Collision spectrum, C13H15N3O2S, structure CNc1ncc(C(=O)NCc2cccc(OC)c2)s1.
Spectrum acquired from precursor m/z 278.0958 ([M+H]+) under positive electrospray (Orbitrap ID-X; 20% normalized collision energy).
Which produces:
Dominant (>30%): m/z 278.096 [C13H16N3O2S+]
Intermediate (5-30%): m/z 115.032 [C4H7N2S+], 121.064 [C8H9O+], 141.011 [C5H5N2OS+]
